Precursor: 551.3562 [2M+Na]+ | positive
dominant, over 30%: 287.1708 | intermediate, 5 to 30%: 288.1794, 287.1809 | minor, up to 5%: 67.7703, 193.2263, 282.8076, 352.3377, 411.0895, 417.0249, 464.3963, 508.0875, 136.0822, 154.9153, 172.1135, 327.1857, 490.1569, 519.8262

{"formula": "C15H24N2O2", "groups": "amide; tertiary amine; furan", "smiles": "CN(C)C(CNC(=O)C1CCCCC1)c1ccco1", "instrument": "Bruker timsTOF Pro 2", "collision_energy": "40 eV", "ccs": "234.1"}
